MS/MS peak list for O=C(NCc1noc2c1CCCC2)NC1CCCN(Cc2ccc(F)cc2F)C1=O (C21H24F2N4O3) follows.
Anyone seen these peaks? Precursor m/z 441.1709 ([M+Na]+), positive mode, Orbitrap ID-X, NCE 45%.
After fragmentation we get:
263.097	100
261.081	96
127.035	80
289.076	65
202.018	26
